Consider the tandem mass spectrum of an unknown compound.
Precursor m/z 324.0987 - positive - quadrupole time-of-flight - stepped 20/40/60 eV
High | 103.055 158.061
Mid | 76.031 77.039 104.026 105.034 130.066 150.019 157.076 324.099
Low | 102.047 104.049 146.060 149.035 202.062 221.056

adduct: [M+H]+
neutral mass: 323.0906
fragments: 158.061 C10H8NO+; 150.019 C7H4NO3+; 130.066 C9H8N+; 105.034 C7H5O+; 77.039 C6H5+
diagnostic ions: 105.034 = benzoyl; 77.039 = phenyl
formula: C17H13N3O4
smiles: O=C(NCc1coc(-c2ccccc2)n1)c1cccc([N+](=O)[O-])c1
